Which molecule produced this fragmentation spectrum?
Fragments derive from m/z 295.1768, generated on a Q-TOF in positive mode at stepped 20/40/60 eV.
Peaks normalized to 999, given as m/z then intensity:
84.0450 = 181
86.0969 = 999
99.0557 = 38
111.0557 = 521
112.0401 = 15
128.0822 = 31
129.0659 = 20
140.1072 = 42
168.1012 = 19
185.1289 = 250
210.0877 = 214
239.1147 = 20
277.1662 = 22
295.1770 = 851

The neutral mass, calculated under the [M+H]+ assumption, is 295.1768 - 1.0073 = 294.1695 Da.
13 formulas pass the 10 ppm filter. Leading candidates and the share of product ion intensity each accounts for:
C14H22N4O3 +1.1 ppm, 100%
C8H23N8O2P +4.6 ppm, 100%
C12H21F3N4O +9.4 ppm, 78%
Tied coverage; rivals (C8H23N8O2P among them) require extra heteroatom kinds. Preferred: C14H22N4O3, +1.1 ppm, RDBE 6.
Explaining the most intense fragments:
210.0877 C9H12N3O3+, loss of C5H11N
185.1289 C9H17N2O2+, loss of C5H6N2O
140.1072 C8H14NO+, loss of C6H9N3O2
128.0822 C5H10N3O+, loss of C9H13NO2
111.0557 C5H7N2O+, loss of C9H16N2O2
99.0557 C4H7N2O+, loss of C10H16N2O2
86.0969 C5H12N+, loss of C9H11N3O3
84.0450 C4H6NO+, loss of C10H17N3O2
Substructure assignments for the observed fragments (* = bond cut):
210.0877 *C(=O)CC(*)C(=O)NCCc1nc(C)no1
185.1289 *NC(=O)C1CC(=O)N(CC(C)C)C1
140.1072 *C1CC(=O)N(CC(C)C)C1
128.0822 *NCCc1nc(C)no1
Answer: C14H22N4O3, Cc1noc(CCNC(=O)C2CC(=O)N(CC(C)C)C2)n1
